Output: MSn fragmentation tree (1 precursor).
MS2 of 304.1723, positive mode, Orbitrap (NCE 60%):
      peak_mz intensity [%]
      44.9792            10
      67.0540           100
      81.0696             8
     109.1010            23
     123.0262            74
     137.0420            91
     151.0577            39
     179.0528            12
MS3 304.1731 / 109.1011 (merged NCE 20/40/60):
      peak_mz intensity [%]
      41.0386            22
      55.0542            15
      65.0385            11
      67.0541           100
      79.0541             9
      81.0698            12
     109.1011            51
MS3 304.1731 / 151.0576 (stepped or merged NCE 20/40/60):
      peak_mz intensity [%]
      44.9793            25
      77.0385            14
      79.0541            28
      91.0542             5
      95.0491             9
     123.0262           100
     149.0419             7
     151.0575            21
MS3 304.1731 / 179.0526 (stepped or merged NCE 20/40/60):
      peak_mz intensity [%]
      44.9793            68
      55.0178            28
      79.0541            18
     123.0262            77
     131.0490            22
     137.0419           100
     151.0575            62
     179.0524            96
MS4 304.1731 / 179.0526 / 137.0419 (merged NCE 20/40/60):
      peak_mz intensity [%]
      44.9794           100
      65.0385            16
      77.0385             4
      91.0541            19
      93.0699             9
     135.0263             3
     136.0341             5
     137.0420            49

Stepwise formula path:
C18H26NOS+, minus C10H13NOS gives C8H13+
C18H26NOS+, minus C9H15NO gives C9H11S+
C18H26NOS+, minus C8H15N gives C10H11OS+, minus C2H2O gives C8H9S+
How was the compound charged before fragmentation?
[M+H]+
Top-ranked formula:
C18H25NOS
Structural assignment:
Cc1ccc(SCCC(=O)NCCC2=CCCCC2)cc1
